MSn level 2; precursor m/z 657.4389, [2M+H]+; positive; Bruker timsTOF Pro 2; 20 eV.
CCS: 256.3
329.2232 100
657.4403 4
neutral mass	328.2151
formula	C20H28N2O2
